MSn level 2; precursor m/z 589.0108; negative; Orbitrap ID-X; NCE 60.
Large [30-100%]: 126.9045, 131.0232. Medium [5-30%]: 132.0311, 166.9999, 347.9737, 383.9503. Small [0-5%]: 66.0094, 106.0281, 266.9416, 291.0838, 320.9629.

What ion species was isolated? [M+HCOO]-
Composition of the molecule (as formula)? C18H18ClIN6O4
Propose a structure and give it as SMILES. CNC(=O)C1OC(n2cnc3c(NCc4cccc(I)c4)nc(Cl)nc32)C(O)C1O
Best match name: 2-Cl-IB-Meca
